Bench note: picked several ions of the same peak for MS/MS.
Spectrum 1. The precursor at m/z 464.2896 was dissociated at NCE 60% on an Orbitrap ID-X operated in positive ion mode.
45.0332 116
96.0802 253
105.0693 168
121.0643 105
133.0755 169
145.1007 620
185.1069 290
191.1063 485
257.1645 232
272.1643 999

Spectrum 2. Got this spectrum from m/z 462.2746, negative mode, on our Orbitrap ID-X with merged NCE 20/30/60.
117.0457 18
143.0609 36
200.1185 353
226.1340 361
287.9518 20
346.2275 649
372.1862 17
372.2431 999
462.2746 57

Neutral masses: 463.2823 from 464.2896 as [M+H]+, 463.2819 from 462.2746 as [M-H]-.
Which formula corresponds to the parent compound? C28H37N3O3
For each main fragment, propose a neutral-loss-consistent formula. from the [M+H]+ precursor, 272.1643 C17H22NO2+; 191.1063 C12H15O2+; 185.1069 C12H13N2+; 145.1007 C11H13+; 96.0802 C6H10N+
Which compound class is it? Benzimidazoles
Structure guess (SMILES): CCOCCn1c(C2CCN(CCc3ccc(C(C)(C)C(=O)O)cc3)CC2)nc2ccccc21
What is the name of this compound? Bilastine
